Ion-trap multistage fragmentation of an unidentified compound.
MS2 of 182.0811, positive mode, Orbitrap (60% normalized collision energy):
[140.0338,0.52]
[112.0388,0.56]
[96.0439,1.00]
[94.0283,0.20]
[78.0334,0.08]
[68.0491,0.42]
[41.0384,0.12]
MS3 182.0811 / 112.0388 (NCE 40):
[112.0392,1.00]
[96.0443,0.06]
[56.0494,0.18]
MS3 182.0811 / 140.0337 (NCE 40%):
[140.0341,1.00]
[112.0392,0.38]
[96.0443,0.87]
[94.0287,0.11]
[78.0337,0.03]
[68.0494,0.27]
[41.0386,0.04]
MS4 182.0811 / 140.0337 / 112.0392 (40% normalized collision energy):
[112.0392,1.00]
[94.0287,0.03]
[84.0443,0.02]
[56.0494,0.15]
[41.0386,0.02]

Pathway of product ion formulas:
C9H12NO3+, minus C4H6O gives C5H6NO2+
C9H12NO3+, minus C3H6 gives C6H6NO3+, minus CO gives C5H6NO2+
Q: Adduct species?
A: [M+H]+
Q: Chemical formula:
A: C9H11NO3
Q: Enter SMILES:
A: CC(C)Oc1cncc(C(=O)O)c1
Q: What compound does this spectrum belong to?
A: 5-Isopropoxynicotinic acid
